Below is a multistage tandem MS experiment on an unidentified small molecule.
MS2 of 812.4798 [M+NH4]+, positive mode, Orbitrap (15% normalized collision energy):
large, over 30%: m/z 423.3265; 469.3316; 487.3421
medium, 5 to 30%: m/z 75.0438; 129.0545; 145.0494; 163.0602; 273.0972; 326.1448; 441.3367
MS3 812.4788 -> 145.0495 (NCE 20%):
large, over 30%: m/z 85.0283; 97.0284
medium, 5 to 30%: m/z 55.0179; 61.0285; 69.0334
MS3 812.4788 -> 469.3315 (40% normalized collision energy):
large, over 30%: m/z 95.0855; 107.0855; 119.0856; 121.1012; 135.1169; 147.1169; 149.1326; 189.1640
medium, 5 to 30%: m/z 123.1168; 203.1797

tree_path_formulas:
C42H70NO14+ -(C36H61NO10)-> C6H9O4+
C42H70NO14+ -(C12H25NO10)-> C30H45O4+
1. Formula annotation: C42H66O14
2. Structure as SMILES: CC1CCC2(C(=O)O)CCC3(C(=O)O)C(=CCC4C5(C)CCC(OC6OC(C)C(O)C(OC7OC(CO)C(O)C(O)C7O)C6O)C(C)(C)C5CCC43C)C2C1C
3. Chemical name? Quinovic acid glycoside 2
